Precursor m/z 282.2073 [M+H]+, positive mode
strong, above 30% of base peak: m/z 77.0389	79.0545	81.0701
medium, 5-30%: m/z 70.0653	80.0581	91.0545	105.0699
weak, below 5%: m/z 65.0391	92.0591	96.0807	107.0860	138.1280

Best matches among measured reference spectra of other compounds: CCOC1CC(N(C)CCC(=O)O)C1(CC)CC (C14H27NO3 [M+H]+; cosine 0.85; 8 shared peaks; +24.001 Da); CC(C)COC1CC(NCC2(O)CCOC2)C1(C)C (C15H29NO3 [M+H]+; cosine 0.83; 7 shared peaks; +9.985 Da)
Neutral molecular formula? C16H27NO3
Peak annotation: 138.1280 C9H16N+; 107.0860 C8H11+; 105.0699 C8H9+; 91.0545 C7H7+; 81.0701 C6H9+; 79.0545 C6H7+; 77.0389 C6H5+; 70.0653 C4H8N+
Canonical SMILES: CCOC1CC(N(C)C(=O)C2CCOC2)C12CCCC2
MS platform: Bruker timsTOF Pro 2
Which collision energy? 60 eV
CCS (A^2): 166.3
